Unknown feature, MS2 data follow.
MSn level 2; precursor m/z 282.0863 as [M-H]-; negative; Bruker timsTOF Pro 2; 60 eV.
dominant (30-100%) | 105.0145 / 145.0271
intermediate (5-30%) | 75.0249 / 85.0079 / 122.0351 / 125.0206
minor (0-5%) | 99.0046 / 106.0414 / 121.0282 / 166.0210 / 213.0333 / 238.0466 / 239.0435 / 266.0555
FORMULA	C13H12F3N3O
SMILES	Cc1cc(NC(=O)c2cccc(C(F)(F)F)c2)n(C)n1
NAME	N-(1,3-dimethyl-1H-pyrazol-5-yl)-3-(trifluoromethyl)benzamide
